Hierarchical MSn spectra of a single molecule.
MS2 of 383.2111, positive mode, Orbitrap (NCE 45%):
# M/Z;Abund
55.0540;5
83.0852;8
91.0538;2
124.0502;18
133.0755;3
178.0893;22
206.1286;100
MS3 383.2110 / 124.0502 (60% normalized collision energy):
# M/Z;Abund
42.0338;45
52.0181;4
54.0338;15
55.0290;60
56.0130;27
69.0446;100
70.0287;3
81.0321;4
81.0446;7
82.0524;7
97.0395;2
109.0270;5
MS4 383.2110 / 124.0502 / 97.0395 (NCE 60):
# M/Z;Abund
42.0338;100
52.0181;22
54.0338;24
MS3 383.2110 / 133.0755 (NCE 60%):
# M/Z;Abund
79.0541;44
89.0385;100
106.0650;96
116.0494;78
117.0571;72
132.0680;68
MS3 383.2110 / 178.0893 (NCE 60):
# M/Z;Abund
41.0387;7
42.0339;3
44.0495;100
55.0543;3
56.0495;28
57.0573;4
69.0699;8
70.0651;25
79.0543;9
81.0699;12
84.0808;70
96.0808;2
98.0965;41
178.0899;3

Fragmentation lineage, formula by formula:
C18H31N4O3S+, minus C13H25NO2S gives C5H6N3O+, minus CHN gives C4H5N2O+
C18H31N4O3S+, minus C10H22N2O3S gives C8H9N2+
C18H31N4O3S+, minus C11H15N3O gives C7H16NO2S+
- Fragmented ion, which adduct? [M+H]+
- Suggest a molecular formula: C18H30N4O3S
- Top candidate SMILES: Cn1cc(NC(=O)N2CCCC(CS(C)(=O)=O)C2)c(C2CCCCC2)n1
